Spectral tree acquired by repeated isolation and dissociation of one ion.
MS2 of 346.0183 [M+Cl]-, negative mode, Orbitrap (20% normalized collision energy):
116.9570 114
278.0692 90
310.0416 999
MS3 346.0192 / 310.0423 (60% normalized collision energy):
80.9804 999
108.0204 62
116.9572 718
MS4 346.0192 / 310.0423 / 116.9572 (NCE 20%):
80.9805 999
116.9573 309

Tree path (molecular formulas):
C13H14Cl2N3O2S-, minus ClH gives C13H13ClN3O2S-, minus C9H11N3O2 gives C4H2ClS-
Q: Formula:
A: C13H14ClN3O2S
Q: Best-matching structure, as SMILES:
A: C(C1CCCO1)n1cc(NC(=O)c2ccc(Cl)s2)cn1
